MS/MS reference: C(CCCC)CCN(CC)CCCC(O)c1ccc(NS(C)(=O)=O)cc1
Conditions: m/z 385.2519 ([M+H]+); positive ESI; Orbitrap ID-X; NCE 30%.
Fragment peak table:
367.2414:76 C20H35N2O2S+,224.0744:33 C11H14NO2S+,203.1547:6 C13H19N2+,182.1906:10 C12H24N+,156.1748:11 C10H22N+
154.1590:21 C10H20N+,145.0888:9 C10H11N+,144.0808:100 C10H10N+
